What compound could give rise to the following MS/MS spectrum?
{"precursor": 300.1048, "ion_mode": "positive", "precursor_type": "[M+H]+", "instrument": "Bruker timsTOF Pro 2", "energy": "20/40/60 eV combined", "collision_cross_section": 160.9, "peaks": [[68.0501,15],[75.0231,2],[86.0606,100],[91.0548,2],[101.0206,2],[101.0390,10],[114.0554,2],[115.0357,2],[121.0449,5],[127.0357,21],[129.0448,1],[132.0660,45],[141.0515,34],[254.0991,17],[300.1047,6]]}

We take [M+H]+, so the intact neutral weighs 300.1048 - 1.0073 = 299.0975 Da.
The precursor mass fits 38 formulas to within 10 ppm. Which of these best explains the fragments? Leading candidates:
C14H15F2NO4 +2.0 ppm, 99%
C8H16F2N5O3P +5.5 ppm, 86%
C7H12F3N7O3 +7.2 ppm, 93%
Fragment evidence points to C14H15F2NO4; deviation +2.0 ppm, 7 rings plus double bonds.
Observed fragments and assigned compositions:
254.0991 C13H14F2NO2+, loss of formic acid (or H2O + CO) (CH2O2)
141.0515 C8H7F2+, loss of C6H9NO4
132.0660 C5H10NO3+, loss of C9H6F2O
127.0357 C7H5F2+, loss of C7H11NO4
101.0390 C8H5+, loss of C6H11F2NO4
86.0606 C4H8NO+, loss of C10H8F2O3
68.0501 C4H6N+, loss of C10H10F2O4
The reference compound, N1(C(=O)CCc2ccc(F)c(F)c2)CC(O)CC1C(=O)O, has the formula C14H15F2NO4.
